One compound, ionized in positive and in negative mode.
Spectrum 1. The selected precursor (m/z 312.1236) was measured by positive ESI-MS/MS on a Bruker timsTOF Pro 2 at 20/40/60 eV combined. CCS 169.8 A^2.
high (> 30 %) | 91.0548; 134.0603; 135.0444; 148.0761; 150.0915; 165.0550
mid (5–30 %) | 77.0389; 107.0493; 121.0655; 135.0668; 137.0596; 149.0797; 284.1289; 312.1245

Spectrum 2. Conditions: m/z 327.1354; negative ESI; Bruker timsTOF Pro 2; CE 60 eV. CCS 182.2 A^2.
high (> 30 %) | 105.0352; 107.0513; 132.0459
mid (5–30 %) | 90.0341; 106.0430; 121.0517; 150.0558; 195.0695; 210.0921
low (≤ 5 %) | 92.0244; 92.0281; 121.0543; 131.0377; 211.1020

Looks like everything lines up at 328.1429 from 312.1236 as [M+H-NH3]+; 328.1427 from 327.1354 as [M-H]- neutral.
Formula: C18H20N2O4
Fragments: from the [M+H-NH3]+ precursor, 165.0550 C9H9O3+; 150.0915 C9H12NO+; 148.0761 C9H10NO+; 135.0444 C8H7O2+; 91.0548 C7H7+
Smiles: COc1ccc(C)cc1NC(=O)COc1cc(C)ccc1C(N)=O
Name: 2-{[(2-methoxy-5-methylphenyl)carbamoyl]methoxy}-4-methylbenzamide
